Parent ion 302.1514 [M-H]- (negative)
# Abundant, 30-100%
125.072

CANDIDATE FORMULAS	C16H21N3O3 (+1.3 ppm), C13H25ClF3NO (+3.3 ppm), C14H18FN7 (-6.9 ppm); 20 CHNOPSFCl formulas within 10 ppm
FORMULA	C16H21N3O3
GROUPS	amide, benzene ring
SMILES	CCCCC(=O)Nc1nonc1-c1ccc(OC(C)C)cc1
INSTRUMENT	Bruker timsTOF Pro 2
COLLISION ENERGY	40 eV
CCS	179.8
